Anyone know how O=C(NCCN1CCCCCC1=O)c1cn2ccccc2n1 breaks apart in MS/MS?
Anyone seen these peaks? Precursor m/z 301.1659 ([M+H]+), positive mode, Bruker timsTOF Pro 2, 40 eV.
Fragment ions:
98.0605 / 23 = C5H8NO+
112.1130 / 50 = C7H14N+
139.1238 / 36 = C8H15N2+
140.1079 / 1000 = C8H14NO+
144.0564 / 47 = C8H6N3+
145.0404 / 177 = C8H5N2O+
188.0823 / 78 = C10H10N3O+
Collision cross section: 169.9
